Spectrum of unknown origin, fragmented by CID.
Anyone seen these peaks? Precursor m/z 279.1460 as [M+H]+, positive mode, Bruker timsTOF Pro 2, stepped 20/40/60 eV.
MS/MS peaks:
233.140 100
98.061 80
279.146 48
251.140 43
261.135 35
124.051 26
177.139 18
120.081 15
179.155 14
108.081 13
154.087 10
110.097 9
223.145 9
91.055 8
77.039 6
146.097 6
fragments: 261.135 C13H17N4O2+; 233.140 C12H17N4O+; 154.087 C8H12NO2+; 124.051 C5H6N3O+; 120.081 C8H10N+; 110.097 C7H12N+; 108.081 C7H10N+; 98.061 C5H8NO+
formula: C13H18N4O3
smiles: Cc1c(C(=O)N2CCC3(C(=O)O)CCCC23)nnn1C
